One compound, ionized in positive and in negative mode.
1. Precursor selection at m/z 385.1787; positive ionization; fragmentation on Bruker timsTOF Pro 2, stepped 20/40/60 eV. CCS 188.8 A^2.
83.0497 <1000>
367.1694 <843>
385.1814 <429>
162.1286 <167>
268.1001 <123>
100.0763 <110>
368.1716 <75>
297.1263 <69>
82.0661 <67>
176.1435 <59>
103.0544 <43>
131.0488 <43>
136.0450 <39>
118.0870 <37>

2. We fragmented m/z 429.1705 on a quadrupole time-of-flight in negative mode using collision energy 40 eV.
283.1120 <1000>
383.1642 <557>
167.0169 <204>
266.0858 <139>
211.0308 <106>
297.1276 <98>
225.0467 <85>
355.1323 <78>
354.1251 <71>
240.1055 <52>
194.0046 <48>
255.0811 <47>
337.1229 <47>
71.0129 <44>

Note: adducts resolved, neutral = 384.1714 from 385.1787 as [M+H]+; 384.1723 from 429.1705 as [M+HCOO]-.
1. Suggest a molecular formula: C18H28N2O5S
2. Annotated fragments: from the [M+H]+ precursor, 367.1694 C18H27N2O4S+, 268.1001 C13H18NO3S+, 162.1286 C11H16N+, 100.0763 C5H10NO+, 83.0497 C5H7O+
3. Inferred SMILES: CCN(CC)S(=O)(=O)c1ccc(CCC(=O)NCC2(O)CCOC2)cc1
